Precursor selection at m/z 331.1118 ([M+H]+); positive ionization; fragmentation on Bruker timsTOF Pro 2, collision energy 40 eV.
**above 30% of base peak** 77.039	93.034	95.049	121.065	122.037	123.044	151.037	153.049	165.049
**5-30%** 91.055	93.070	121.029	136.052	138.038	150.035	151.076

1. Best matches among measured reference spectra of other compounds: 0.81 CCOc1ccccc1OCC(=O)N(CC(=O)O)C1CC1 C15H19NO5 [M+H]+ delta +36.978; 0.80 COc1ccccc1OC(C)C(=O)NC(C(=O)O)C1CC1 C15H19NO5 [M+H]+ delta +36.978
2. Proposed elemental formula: C17H18N2O3S
3. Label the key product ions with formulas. 165.049 C8H9N2S+; 153.049 C7H9N2S+; 122.037 C7H6O2+; 95.049 C6H7O+; 77.039 C6H5+
4. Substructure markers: 77.039 = phenyl
5. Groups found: amide; nitrile; benzene ring; thiophene
6. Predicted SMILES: CCOc1ccccc1OCC(=O)Nc1sc(C)c(C)c1C#N
7. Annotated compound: N-(3-cyano-4,5-dimethylthiophen-2-yl)-2-(2-ethoxyphenoxy)acetamide
